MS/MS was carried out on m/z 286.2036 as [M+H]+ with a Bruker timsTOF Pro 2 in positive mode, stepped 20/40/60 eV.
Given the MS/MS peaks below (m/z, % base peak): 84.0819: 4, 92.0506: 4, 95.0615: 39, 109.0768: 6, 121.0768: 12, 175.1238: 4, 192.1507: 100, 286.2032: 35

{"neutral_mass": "285.1953", "precursor_ion": "C16H24N5+", "fragments": "192.1507 C11H18N3+; 121.0768 C7H9N2+; 109.0768 C6H9N2+; 95.0615 C5H7N2+; 84.0819 C5H10N+", "formula": "C16H23N5", "rdbe": "8", "groups": "tertiary amine, aniline nitrogen, pyridine, pyrrolidine, pyrazole", "smiles": "Cc1ccnc(NCC2CCN(Cc3c[nH]nc3C)C2)c1", "name": "4-methyl-N-({1-[(3-methyl-1H-pyrazol-4-yl)methyl]pyrrolidin-3-yl}methyl)pyridin-2-amine"}
